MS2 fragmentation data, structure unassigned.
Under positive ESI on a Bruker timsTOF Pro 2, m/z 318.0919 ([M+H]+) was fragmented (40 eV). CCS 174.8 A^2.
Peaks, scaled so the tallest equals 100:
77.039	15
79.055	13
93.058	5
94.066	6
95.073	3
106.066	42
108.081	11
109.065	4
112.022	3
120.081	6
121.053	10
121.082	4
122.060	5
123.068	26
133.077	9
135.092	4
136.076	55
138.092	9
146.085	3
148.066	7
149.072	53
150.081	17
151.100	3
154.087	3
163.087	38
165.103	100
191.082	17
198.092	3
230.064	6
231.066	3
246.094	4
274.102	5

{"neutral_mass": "317.0834", "precursor_ion": "C15H16N3O3S+", "formula": "C15H15N3O3S", "groups": "methoxy, pyridine, thiophene", "name": "3-[(4-methoxy-3,5-dimethylpyridin-2-yl)methyl]-5-(thiophen-2-yl)-2,3-dihydro-1,3,4-oxadiazol-2-one", "smiles": "COc1c(C)cnc(Cn2nc(-c3cccs3)oc2=O)c1C"}
